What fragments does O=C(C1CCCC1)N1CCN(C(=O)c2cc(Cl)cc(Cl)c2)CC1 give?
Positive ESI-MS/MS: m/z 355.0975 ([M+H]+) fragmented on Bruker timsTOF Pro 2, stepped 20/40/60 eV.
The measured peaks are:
high, >30%: 259.0407; 172.9558; 69.0696
mid, 5-30%: 355.0979; 215.9983; 144.9609; 97.0647
